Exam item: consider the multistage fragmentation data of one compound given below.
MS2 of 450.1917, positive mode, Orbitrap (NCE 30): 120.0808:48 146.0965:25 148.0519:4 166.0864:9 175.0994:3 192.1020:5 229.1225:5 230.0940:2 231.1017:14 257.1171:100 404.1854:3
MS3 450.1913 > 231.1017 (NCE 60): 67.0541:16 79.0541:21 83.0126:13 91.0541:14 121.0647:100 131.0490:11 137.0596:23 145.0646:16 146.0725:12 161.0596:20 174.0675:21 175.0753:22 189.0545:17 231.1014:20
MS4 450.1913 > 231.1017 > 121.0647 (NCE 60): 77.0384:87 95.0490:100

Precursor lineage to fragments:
C26H28NO6+ -(C12H13NO3)-> C14H15O3+ -(C6H6O2)-> C8H9O+
- What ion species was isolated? [M+H]+
- What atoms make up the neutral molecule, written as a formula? C26H27NO6
- Classification: Carboxylic acids and derivatives / Amino acids, peptides, and analogues
- Predicted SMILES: Cc1c(OC(C)C(=O)NC(Cc2ccccc2)C(=O)O)ccc2c3c(c(=O)oc12)CCCC3
